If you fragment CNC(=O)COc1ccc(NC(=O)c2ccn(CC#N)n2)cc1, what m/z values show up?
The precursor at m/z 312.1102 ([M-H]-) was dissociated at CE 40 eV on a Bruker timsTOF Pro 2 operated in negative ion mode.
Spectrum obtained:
Abundant (> 30 %) at m/z 134.0251 [C7H4NO2-] 173.0360 [C9H5N2O2-] 200.0467 [C10H6N3O2-].
Less abundant (5–30 %) at m/z 145.0410 [C8H5N2O-] 199.0394 213.0550 240.0650.
Low abundance (≤ 5 %) at m/z 106.0300 [C6H4NO-] 159.0196 172.0512 [C9H6N3O-].
CCS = 186.5
